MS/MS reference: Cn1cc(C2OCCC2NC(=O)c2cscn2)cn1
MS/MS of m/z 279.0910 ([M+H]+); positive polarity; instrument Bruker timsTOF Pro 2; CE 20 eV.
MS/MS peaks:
(111.9854 47) / (121.0764 6) / (123.0558 7) / (129.0120 6) / (133.0763 45) / (149.0953 19) / (150.1025 21) / (151.0871 38) / (179.0279 17) / (197.0384 100) / (218.0746 5) / (231.0705 8) / (243.0707 18) / (249.0810 18) / (261.0808 78) / (279.0914 8)
